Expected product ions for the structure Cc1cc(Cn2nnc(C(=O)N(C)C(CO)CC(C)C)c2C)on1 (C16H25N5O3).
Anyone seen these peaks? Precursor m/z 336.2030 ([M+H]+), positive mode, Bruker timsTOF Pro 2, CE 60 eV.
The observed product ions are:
ProductMz: 80.0499,82.0293,82.0662,83.0614,96.0451,108.0455,110.0610,111.0560
Int.: 8,5,5,17,100,5,3,4
ann: C5H6N+,C4H4NO+,-,-,C5H6NO+,-,-,-
CCS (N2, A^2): 180.9
